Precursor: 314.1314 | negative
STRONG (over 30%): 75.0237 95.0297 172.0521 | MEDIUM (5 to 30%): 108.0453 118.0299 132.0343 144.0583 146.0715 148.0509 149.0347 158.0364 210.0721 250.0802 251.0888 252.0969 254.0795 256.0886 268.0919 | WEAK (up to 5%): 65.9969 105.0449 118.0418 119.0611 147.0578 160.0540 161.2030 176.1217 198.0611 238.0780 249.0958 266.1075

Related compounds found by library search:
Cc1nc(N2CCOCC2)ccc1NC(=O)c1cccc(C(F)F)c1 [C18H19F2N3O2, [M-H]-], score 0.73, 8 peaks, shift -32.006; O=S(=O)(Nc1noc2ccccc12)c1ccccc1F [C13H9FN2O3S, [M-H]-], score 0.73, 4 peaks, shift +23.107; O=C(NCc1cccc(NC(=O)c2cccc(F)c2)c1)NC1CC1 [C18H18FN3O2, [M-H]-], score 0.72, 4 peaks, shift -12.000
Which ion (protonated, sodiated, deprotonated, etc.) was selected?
[M-H]-
Q: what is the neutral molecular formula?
C17H18FN3O2
Notes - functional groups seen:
amide, benzene ring, pyridine, morpholine, aryl fluoride
Structural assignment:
Cc1nc(N2CCOCC2)ccc1NC(=O)c1cccc(F)c1
Instrument:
Bruker timsTOF Pro 2
CE:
60 eV
Collision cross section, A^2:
180.3
